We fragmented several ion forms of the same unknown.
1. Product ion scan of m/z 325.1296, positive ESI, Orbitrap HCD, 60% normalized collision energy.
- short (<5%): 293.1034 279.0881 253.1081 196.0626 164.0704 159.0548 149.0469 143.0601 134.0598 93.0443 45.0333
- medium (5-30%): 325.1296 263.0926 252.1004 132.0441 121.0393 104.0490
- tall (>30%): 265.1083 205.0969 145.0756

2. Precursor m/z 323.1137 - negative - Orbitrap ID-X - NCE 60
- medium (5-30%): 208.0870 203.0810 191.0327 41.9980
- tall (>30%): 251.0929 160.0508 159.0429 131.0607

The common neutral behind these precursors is 324.1223 from 325.1296 as [M+H]+, 324.1210 from 323.1137 as [M-H]-.
1. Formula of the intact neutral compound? C17H16N4O3
2. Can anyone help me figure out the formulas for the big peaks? from the [M+H]+ precursor, 293.1034 C16H13N4O2+; 265.1083 C15H13N4O+; 263.0926 C15H11N4O+; 132.0441 C8H6NO+; 104.0490 C7H6N+
3. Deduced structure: c12cccnc1nc(C)n(-c1ccc(NC(=O)COC)cc1)c2=O
